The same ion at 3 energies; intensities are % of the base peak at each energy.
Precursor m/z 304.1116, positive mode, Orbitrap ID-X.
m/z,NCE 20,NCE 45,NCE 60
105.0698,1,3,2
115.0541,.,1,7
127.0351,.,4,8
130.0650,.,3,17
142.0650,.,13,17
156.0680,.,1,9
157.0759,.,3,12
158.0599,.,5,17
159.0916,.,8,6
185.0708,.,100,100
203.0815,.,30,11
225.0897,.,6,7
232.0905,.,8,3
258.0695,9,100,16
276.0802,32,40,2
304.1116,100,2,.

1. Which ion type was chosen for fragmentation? [M+H]+
2. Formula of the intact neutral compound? C15H17N3O2S
3. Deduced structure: CCOC(=O)c1cnc(SC)nc1Nc1ccccc1C
